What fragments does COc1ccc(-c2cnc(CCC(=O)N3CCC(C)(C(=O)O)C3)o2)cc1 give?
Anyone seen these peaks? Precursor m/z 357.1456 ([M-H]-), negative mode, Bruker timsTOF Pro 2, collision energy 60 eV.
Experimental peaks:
- ABUNDANT (> 30 %): 92.026 118.030 120.021 128.072 131.038 186.055
- LESS ABUNDANT (5–30 %): 107.050 148.040 168.045 169.054 187.063 201.066
- LOW ABUNDANCE (≤ 5 %): 82.029 109.041 134.036 146.022 157.053 158.061 159.032 184.076
CCS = 194.4
